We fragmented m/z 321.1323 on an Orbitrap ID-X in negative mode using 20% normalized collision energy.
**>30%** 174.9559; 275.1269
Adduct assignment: [M+HCOO]-
What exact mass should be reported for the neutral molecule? 276.1335
Q: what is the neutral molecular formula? C12H16N6O2
Hydrogen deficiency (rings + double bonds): 8
